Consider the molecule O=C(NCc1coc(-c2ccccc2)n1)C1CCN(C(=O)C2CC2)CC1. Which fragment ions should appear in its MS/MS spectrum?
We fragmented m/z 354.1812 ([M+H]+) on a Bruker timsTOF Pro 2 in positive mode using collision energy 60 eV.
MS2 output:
mz:67.0542 int:3
mz:68.0493 int:2
mz:69.0336 int:11
mz:77.0386 int:12
mz:82.0648 int:2
mz:84.0808 int:63
mz:94.0657 int:14
mz:103.0546 int:100
mz:105.0339 int:4
mz:112.0761 int:70
mz:130.0652 int:15
mz:158.0609 int:6
CCS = 179.0
